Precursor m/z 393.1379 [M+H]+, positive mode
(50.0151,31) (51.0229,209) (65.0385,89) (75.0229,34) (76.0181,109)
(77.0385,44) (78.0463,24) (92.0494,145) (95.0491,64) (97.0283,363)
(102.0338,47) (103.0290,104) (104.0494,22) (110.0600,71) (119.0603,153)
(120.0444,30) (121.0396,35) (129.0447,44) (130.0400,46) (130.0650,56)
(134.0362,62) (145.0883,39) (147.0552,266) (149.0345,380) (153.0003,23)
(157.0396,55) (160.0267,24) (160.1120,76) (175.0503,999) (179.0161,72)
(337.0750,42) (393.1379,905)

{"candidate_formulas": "C21H20N4O2S (-0.2 ppm), C14H25F4N2O2PS (-1.1 ppm), C15H22ClF5N2O2 (+4.1 ppm); 74 CHNOPSFCl formulas within 5 ppm", "formula": "C21H20N4O2S", "neutral_losses": "C4H8 (butene) to 337.0750", "diagnostic_ions": "77.0385 = phenyl", "groups": "benzene ring", "smiles": "CC(C)(C)c1ccc(-c2nnc3sc(-c4ccc5c(c4)OCCO5)nn23)cc1", "instrument": "Orbitrap ID-X, MSn scans merged into one pseudo-MS2", "collision_energy": "NCE 20/40/45/60 merged"}
